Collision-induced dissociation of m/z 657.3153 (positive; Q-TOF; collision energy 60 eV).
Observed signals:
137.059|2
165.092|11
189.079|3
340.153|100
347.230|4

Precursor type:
[2M+Na]+
Top-ranked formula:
C18H23NO4
Fragmentation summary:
340.153 C18H23NNaO4+
Structure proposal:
COCC1(O)CCN(C(=O)c2oc3c(C)cccc3c2C)CC1
Annotated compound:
1-(3,7-dimethyl-1-benzofuran-2-carbonyl)-4-(methoxymethyl)piperidin-4-ol
